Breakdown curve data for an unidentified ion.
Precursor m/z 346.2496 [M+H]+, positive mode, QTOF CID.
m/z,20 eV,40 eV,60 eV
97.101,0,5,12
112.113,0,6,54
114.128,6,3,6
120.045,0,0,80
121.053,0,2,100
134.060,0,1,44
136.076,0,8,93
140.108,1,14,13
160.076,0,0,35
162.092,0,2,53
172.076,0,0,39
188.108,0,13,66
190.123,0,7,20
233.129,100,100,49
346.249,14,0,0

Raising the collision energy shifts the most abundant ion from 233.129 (C13H17N2O2+) to 121.053 (C7H7NO+).
{"fragments": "233.129 C13H17N2O2+; 190.123 C12H16NO+; 188.108 C12H14NO+; 172.076 C11H10NO+; 162.092 C10H12NO+; 160.076 C10H10NO+; 140.108 C8H14NO+; 136.076 C8H10NO+", "formula": "C20H31N3O2", "smiles": "CCC1CC(C)CN1C(=O)NCC1CCN(c2ccccc2OC)C1"}
